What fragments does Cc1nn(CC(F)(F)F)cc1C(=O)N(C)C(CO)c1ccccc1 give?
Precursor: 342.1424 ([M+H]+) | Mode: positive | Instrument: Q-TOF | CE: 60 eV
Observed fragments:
mz|Relative (%)
77.039|42
91.055|23
93.071|13
95.061|10
103.055|76
165.064|10
171.037|13
191.043|100
CCS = 175.5
